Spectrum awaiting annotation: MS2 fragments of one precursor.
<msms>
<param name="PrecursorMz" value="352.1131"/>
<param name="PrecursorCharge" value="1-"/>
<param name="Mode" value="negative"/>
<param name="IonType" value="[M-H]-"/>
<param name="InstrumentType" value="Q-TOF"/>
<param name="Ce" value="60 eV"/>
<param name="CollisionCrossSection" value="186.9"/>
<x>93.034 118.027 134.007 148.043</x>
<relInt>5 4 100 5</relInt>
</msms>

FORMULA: C19H19N3O2S
SMILES: O=C(NCc1cccc(O)c1)N1CCCC1c1nc2ccccc2s1
NAME: 2-(1,3-benzothiazol-2-yl)-N-[(3-hydroxyphenyl)methyl]pyrrolidine-1-carboxamide
